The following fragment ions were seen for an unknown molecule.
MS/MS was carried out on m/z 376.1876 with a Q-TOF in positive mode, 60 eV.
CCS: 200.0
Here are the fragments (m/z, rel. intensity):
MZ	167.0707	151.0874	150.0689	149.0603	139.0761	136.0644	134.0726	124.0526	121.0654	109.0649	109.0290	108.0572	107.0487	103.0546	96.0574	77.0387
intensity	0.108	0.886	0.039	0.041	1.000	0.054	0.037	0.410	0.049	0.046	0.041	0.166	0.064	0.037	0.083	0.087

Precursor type [M+H]+; M(neutral) = 376.1876 - 1.0073 = 375.1803 Da.
Q: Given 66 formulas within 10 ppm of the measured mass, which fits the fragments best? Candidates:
C12H25N9O3S +0.6 ppm, 100%
C16H26FN3O6 -0.6 ppm, 100%
C19H25N3O5 +2.4 ppm, 100%
C14H26ClN7O3 +4.7 ppm, 100%
Tie-break: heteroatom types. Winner C19H25N3O5 (+2.4 ppm, RDBE 9); runner-up C12H25N9O3S needs more element kinds.
My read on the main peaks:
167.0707 C9H11O3+, loss of C10H15N3O2
151.0874 C8H11N2O+, loss of C11H15NO4
139.0761 C8H11O2+, loss of C11H15N3O3
107.0487 C7H7O+, loss of C12H19N3O4
77.0387 C6H5+, loss of C13H21N3O5; phenyl
Taken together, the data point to C(CC(=O)O)(NC(=O)c1cc(C(C)(C)C)n[nH]1)c1ccc(OC)c(OC)c1 (C19H25N3O5).
